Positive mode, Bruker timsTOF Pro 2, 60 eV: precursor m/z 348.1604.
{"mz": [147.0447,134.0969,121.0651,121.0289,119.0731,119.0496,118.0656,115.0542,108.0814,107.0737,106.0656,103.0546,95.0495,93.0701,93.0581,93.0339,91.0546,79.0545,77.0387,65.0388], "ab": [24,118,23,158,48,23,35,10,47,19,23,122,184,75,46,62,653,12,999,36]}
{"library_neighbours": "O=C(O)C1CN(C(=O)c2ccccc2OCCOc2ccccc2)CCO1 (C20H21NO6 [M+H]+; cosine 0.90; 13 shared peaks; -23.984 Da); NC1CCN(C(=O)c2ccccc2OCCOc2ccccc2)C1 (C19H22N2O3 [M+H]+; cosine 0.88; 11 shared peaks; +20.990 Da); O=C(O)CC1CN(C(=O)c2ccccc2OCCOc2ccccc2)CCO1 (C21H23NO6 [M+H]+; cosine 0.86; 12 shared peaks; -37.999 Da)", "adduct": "[M+H]+", "formula": "C22H21NO3", "fragments": "95.0495 C6H7O+, 91.0546 C7H7+, 77.0387 C6H5+", "smiles": "Cc1ccccc1NC(=O)c1ccccc1OCCOc1ccccc1", "name": "N-(2-methylphenyl)-2-(2-phenoxyethoxy)benzamide"}
